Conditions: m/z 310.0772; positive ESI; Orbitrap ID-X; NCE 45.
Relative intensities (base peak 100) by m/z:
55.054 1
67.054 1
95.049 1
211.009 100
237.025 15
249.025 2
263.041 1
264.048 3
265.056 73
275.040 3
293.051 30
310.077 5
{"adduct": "[M+H]+", "neutral_mass": "309.0703", "formula": "C14H16ClN3OS", "precursor_ion": "C14H17ClN3OS+", "name": "1-(6-Chloro-4-methyl-1,3-benzothiazol-2-yl)piperidine-4-carboxamide", "smiles": "Cc1cc(Cl)cc2sc(N3CCC(C(N)=O)CC3)nc12"}
